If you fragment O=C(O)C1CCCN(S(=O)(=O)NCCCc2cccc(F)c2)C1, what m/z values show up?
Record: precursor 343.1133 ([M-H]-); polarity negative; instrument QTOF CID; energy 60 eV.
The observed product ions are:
Strong, above 30% of base peak: [128.072 [C6H10NO2-]]
Medium, 5-30%: [94.993 [H3N2O2S-]; 110.062]
Weak, below 5%: [79.958 [O3S-]; 78.974 [HNO2S-]; 80.966; 194.099]
